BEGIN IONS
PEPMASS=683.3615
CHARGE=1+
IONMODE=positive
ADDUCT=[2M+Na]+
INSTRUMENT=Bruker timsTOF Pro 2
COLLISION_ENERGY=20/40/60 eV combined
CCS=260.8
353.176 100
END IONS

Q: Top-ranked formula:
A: C18H23FN4O
